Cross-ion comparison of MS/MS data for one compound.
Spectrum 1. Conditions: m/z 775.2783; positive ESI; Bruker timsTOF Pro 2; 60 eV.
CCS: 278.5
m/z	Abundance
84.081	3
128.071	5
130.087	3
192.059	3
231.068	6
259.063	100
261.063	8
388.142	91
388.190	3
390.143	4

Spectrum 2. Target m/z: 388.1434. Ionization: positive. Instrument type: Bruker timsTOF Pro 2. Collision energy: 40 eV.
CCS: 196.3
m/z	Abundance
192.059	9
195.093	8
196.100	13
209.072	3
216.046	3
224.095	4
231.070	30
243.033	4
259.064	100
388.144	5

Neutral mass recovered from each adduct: 387.1355 from 775.2783 as [2M+H]+; 387.1361 from 388.1434 as [M+H]+.
Write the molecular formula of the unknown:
C20H22ClN3O3
Fragment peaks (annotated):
from the [M+H]+ precursor, 259.064 C14H12ClN2O+, 243.033 C13H8ClN2O+, 231.070 C13H12ClN2+
What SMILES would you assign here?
Cc1ccc(-n2ncc(C(=O)N3CCC(C(=O)O)CC3)c2C2CC2)cc1Cl
